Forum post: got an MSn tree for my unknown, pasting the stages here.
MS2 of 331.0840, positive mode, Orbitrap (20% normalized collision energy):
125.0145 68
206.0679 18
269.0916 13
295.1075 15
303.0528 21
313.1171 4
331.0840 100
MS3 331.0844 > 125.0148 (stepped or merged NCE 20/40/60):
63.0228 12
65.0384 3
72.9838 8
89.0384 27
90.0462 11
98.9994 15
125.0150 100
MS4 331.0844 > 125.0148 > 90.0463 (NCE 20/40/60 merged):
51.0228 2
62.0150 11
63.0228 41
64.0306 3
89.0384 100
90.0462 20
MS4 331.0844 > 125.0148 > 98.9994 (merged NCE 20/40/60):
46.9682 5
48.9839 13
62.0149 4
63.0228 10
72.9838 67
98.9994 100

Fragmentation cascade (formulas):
C17H16ClN2O3+ -(C10H10N2O3)-> C7H6Cl+ -(Cl)-> C7H6+
C17H16ClN2O3+ -(C10H10N2O3)-> C7H6Cl+ -(C2H2)-> C5H4Cl+
Question: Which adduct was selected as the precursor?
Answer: [M+H]+
Question: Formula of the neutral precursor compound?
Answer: C17H15ClN2O3
Question: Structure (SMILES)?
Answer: CCOC(=O)c1cn2cccc(OCc3ccc(Cl)cc3)c2n1
